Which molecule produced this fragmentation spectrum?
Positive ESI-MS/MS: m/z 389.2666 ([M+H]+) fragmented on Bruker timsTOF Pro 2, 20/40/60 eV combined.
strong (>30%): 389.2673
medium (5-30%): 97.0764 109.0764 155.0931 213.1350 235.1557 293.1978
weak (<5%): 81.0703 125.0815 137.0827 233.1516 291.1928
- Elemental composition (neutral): C20H32N6O2
- Give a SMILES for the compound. COCCn1c(Cn2nc(C)cc2C)nnc1N1CC2(CCCC2)OCC1C
